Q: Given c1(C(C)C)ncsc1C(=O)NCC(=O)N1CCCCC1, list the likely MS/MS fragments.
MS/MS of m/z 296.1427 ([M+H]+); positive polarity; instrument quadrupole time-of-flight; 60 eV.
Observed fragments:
strong (>30%): 99.0264 112.0218 [C5H6NS+] 126.0377 [C6H8NS+] 154.0328 [C7H8NOS+]
medium (5-30%): 84.0809 [C5H10N+] 86.0966 [C5H12N+] 98.0061 98.0966 [C6H12N+] 109.0110 [C6H5S+] 113.0292 [C5H7NS+] 126.0016 [C5H4NOS+] 127.0213 128.0534 [C6H10NS+] 136.0218 [C7H6NS+] 167.0280 [C7H7N2OS+] 183.0591 [C8H11N2OS+]
Collision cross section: 176.2
